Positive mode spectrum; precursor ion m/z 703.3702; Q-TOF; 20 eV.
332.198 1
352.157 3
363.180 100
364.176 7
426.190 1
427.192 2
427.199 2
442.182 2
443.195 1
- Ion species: [2M+Na]+
- Anyone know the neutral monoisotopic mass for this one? 340.1899
- Formula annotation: C19H24N4O2
- formula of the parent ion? C38H48N8NaO4+
